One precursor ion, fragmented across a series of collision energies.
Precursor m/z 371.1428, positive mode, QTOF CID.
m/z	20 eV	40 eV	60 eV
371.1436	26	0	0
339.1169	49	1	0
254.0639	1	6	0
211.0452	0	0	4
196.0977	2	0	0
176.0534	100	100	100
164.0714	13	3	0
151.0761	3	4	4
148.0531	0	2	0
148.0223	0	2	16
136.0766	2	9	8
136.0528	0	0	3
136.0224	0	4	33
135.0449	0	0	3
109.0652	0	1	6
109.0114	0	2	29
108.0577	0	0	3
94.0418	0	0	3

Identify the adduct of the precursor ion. [M+H]+. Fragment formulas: 339.1169 C19H19N2O2S+; 176.0534 C10H10NS+; 164.0714 C9H10NO2+; 136.0224 C7H6NS+. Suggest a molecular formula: C20H22N2O3S. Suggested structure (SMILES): C(=O)(NC(C)(C)c1nc2ccccc2s1)C(OC)c1cccc(OC)c1.
